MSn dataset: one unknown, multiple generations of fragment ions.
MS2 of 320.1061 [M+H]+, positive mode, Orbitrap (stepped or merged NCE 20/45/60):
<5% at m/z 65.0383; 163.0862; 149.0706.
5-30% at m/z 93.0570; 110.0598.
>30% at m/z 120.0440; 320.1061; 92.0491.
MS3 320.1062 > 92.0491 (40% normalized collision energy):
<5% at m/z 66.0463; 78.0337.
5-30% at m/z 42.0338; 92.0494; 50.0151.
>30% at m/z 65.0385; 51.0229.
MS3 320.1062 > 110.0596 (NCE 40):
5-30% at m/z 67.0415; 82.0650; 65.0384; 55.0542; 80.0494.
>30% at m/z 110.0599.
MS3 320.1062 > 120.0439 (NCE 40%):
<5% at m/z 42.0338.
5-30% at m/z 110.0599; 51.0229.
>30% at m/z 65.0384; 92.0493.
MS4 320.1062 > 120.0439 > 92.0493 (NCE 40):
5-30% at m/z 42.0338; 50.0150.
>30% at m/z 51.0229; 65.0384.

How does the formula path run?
C15H18N3O3S+ -(C9H12N2O3S)-> C6H6N+
C15H18N3O3S+ -(C8H12N2O2S)-> C7H6NO+ -(CO)-> C6H6N+
Provide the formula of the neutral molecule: C15H17N3O3S
Identify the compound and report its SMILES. n1cc(C(=O)NCCNS(=O)(=O)c2ccccc2)ccc1C
Exam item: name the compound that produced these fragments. N-(2-Benzenesulfonylamino-ethyl)-6-methyl-nicotinamide
